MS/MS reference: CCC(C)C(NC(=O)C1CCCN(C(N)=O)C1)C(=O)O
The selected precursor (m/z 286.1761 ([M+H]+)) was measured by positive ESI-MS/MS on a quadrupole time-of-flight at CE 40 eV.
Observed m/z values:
74.0240;0.10 84.0811;1.00 86.0970;0.26 94.0654;0.42 98.0967;0.09 110.0603;0.13 112.0761;0.69 127.0871;0.30 128.0710;0.12 137.0711;0.07 138.0557;0.13 139.0872;0.26 155.0819;0.72 167.0822;0.21 195.1499;0.05 223.1446;0.40
Collision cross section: 167.3
